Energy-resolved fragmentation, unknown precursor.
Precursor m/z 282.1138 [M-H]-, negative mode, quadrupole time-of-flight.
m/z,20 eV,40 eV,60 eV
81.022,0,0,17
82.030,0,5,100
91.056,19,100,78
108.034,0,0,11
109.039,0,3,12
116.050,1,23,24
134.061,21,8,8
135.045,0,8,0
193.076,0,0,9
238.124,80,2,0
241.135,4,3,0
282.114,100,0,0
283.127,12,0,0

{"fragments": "238.124 C16H16NO-; 134.061 C8H8NO-; 116.050 C8H6N-; 91.056 C7H7-", "formula": "C17H17NO3", "smiles": "Cc1ccccc1C(=O)NCCc1cccc(C(=O)O)c1"}
